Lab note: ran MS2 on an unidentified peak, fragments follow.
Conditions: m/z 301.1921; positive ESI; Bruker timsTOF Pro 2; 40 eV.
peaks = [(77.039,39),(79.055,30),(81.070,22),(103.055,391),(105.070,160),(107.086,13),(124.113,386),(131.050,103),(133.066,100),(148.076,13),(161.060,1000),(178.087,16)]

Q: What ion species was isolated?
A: [M+H]+
Q: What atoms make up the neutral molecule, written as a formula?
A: C18H24N2O2
Q: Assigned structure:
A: NC1CC12CCC(NC(=O)c1cccc3c1CCOC3)CC2
